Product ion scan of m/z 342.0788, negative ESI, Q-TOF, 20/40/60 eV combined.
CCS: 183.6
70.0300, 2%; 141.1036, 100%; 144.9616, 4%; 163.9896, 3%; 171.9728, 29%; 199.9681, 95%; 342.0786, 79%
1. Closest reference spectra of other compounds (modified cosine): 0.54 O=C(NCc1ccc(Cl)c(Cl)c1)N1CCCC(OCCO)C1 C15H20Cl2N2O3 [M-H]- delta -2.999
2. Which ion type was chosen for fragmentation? [M-H]-
3. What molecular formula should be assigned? C15H19Cl2N3O2
4. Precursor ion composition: C15H18Cl2N3O2-
5. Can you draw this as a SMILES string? CC(C)N1CCN(C(=O)NCc2ccc(Cl)c(Cl)c2)CC1=O
